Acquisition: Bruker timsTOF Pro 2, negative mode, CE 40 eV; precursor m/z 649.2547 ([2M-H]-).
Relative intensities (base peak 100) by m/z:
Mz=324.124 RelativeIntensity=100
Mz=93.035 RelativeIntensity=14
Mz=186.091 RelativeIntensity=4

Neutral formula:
C19H19NO4
Structure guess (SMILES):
O=C(O)C1CCCN1C(=O)c1ccc(COc2ccccc2)cc1
